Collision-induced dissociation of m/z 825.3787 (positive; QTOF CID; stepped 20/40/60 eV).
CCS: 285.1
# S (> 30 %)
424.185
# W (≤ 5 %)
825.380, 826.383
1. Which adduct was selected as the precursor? [2M+Na]+
2. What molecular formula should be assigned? C21H27N3O5
3. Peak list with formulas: 424.185 C21H27N3NaO5+
